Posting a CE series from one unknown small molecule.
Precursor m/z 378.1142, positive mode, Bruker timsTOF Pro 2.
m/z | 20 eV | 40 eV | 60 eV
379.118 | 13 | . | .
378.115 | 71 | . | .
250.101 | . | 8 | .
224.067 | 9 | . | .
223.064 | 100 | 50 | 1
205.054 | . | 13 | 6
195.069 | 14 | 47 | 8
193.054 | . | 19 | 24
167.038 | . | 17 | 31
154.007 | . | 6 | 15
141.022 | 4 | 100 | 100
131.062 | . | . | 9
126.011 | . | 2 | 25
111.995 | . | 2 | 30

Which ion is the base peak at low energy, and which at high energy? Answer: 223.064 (C11H12ClN2O+) and 141.022 (C6H6ClN2+), respectively.
Which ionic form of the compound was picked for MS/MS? [M+H]+. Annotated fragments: 223.064 C11H12ClN2O+, 205.054 C11H10ClN2+, 195.069 C10H12ClN2+, 167.038 C8H8ClN2+, 154.007 C7H5ClNO+, 141.022 C6H6ClN2+, 126.011 C6H5ClN+, 111.995 C5H3ClN+. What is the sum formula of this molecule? C19H21Cl2N3O. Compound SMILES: Clc1ccccc1N(CC)C(=O)C1CCN(c2ccc(Cl)cn2)CC1.
